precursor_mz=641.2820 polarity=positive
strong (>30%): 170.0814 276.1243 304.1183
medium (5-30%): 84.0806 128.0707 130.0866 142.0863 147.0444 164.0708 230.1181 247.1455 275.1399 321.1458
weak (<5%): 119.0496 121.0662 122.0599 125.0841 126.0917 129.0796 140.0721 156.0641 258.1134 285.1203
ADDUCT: [2M+H]+
NEUTRAL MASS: 320.1372
FORMULA: C16H20N2O5
FRAGMENTS: 321.1458 C16H21N2O5+, 304.1183 C16H18NO5+, 276.1243 C15H18NO4+, 275.1399 C15H19N2O3+, 170.0814 C8H12NO3+
GROUPS: carboxylic acid; amide; benzene ring; pyrrolidine
NAME: 1-{2-[4-(carbamoylmethyl)phenoxy]acetyl}-3-methylpyrrolidine-3-carboxylic acid
SMILES: CC1(C(=O)O)CCN(C(=O)COc2ccc(CC(N)=O)cc2)C1
INSTRUMENT: Bruker timsTOF Pro 2
COLLISION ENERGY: 60 eV
CCS: 227.6
